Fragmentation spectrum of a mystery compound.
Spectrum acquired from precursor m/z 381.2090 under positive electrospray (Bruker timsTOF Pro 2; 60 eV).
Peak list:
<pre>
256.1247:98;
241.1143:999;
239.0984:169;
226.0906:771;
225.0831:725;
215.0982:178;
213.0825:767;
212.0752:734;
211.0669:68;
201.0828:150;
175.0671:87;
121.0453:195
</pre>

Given [M+H]+, one obtains M = 381.2090 - 1.0073 = 380.2017 Da.
With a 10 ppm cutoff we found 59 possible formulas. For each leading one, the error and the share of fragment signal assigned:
C13H28N6O7 -0.6 ppm, 94%
C22H25FN4O +1.3 ppm, 100%
C15H22F2N10 +5.3 ppm, 81%
C17H28N6O2S +6.0 ppm, 96%
Formula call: C22H25FN4O | +1.3 ppm | RDBE 12
Fragments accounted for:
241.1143 C15H14FN2+, loss of C7H12N2O
239.0984 C15H12FN2+, loss of C7H14N2O
226.0906 C14H11FN2+, loss of C8H15N2O
225.0831 C14H10FN2+, loss of C8H16N2O
215.0982 C13H12FN2+, loss of C9H14N2O
213.0825 C13H10FN2+, loss of C9H16N2O
212.0752 C13H9FN2+, loss of C9H17N2O
ID: O=C(NC1CC=CCC1)N1CCC(c2nccc(-c3ccc(F)cc3)n2)CC1  FORMULA: C22H25FN4O
